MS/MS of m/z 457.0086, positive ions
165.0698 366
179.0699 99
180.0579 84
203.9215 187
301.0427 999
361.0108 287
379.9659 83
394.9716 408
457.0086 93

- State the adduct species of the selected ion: [M+H]+
- What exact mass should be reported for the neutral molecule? 456.0000
- Suggest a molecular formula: C17H15BrClFN4O3
- What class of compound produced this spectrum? Organoheterocyclic compounds > Benzimidazoles
- Structure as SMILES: Cn1cnc2c(F)c(Nc3ccc(Br)cc3Cl)c(C(=O)NOCCO)cc21
- Identify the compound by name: Selumetinib
- Which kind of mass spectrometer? Orbitrap ID-X
- Energy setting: 30% (normalized)
